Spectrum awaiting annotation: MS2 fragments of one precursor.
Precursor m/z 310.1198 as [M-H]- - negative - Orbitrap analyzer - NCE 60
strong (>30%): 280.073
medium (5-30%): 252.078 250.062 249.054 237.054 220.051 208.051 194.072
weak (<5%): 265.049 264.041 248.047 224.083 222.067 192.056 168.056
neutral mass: 311.1270
precursor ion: C17H16N3O3-
fragments: 280.073 C15H10N3O3-; 252.078 C14H10N3O2-; 250.062 C14H8N3O2-
formula: C17H17N3O3
rdbe: 11
groups: methoxy, aniline nitrogen, benzene ring, pyrimidine
smiles: COc1cc(Nc2ncnc3ccccc23)cc(OC)c1OC
